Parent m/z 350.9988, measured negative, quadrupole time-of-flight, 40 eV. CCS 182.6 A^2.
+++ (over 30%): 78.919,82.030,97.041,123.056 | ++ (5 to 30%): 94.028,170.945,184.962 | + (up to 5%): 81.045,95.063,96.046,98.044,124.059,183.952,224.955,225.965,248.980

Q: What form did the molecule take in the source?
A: [M-H]-
Q: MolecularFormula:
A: C14H13BrN2O4
Q: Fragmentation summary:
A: 123.056 C6H7N2O-; 97.041 C4H5N2O-; 78.919 Br-
Q: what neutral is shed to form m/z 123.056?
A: C8H5BrO3
Q: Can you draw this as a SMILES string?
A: O=C(O)c1coc(CN2CCOc3ccc(Br)cc3C2)n1
